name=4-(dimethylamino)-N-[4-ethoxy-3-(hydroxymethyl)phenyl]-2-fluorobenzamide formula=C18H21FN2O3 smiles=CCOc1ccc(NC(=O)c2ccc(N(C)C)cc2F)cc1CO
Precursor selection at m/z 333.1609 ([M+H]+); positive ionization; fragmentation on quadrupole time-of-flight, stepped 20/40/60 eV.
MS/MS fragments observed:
97.045:5 <C6H6F+>
109.045:3 <C7H6F+>
110.051:3
123.048:5 <C7H6FN+>
138.072:7 <C8H9FN+>
166.067:100 <C9H9FNO+>
315.151:23 <C18H20FN2O2+>
333.161:3 <C18H22FN2O3+>
